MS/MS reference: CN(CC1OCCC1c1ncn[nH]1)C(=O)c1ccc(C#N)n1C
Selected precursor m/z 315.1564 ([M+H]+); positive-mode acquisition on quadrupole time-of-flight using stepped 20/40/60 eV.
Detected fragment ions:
strong (>30%): 133.040 152.082 315.157
medium (5-30%): 78.034 105.045 110.072 122.072 124.087 150.067 181.109 209.104
weak (<5%): 64.018 108.056
